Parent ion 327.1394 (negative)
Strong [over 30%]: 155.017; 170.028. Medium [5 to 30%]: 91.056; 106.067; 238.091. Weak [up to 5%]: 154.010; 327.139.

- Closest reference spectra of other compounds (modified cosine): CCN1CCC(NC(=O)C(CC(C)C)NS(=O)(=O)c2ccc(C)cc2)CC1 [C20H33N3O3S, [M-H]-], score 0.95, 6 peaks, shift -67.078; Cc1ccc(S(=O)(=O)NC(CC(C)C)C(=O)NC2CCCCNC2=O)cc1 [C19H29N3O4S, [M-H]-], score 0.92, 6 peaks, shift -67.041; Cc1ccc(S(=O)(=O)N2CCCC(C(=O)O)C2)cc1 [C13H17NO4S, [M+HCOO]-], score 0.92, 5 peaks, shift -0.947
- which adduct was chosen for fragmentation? [M-H]-
- Molecular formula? C15H24N2O4S
- Which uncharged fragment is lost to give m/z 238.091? C3H7NO2
- Which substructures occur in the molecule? amide; alcohol; sulfonamide; benzene ring
- Annotation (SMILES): Cc1ccc(S(=O)(=O)NC(CC(C)C)C(=O)NCCO)cc1
- Substance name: N-(2-hydroxyethyl)-4-methyl-2-(4-methylbenzenesulfonamido)pentanamide
- MS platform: Bruker timsTOF Pro 2
- CE: 40 eV
- Collision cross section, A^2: 177.3
